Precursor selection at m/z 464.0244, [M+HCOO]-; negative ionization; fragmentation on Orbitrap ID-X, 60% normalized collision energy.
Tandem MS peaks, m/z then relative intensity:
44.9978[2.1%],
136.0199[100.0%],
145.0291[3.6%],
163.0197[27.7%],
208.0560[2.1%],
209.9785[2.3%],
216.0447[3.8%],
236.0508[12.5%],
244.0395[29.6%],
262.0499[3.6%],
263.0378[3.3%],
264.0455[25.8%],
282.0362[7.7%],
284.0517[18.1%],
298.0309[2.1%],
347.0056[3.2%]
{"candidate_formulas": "C17H10F5NO4S (+2.7 ppm), C24H12Cl2FNO (-4.3 ppm), C20H10ClN5O2S (+4.4 ppm); 135 CHNOPSFCl formulas within 5 ppm", "formula": "C17H10F5NO4S", "fragments": "284.0517 C16H8F2NO2-, 282.0362 C16H6F2NO2-, 163.0197 C9H4FO2-, 136.0199 C7H3FNO-", "class": "Organooxygen compounds / Ethers", "name": "(Rac)-PT2399", "smiles": "N#Cc1cc(F)cc(Oc2ccc(S(=O)(=O)C(F)F)c3c2CC(F)(F)C3O)c1"}
